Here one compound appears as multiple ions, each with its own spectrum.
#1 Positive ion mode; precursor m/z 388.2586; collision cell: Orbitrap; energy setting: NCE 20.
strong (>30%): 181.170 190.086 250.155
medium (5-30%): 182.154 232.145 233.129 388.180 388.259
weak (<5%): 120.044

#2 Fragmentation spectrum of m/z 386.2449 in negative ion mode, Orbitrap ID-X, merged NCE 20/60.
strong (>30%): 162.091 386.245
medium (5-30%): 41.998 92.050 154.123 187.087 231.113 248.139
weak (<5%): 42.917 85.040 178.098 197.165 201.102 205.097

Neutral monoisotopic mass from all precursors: 387.2513 from 388.2586 as [M+H]+; 387.2522 from 386.2449 as [M-H]-.
FORMULA: C22H33N3O3
FRAGMENTS: from the [M+H]+ precursor, 250.155 C13H20N3O2+, 233.129 C13H17N2O2+, 232.145 C13H18N3O+, 190.086 C11H12NO2+, 181.170 C11H21N2+
SMILES: CC(C)C(=O)Nc1ccc(C(=O)NCCNC(=O)CCC2CCCCC2)cc1
